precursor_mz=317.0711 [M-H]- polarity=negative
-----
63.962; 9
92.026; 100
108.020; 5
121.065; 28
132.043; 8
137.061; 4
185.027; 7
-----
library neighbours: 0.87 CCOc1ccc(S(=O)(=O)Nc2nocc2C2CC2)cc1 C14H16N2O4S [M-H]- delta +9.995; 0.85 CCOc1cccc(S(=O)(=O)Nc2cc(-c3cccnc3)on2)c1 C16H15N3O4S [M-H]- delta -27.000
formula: C14H14N4O3S
smiles: CCOc1cccc(S(=O)(=O)Nc2ccc3[nH]nnc3c2)c1
instrument: Bruker timsTOF Pro 2
collision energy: 60 eV
ccs: 174.9
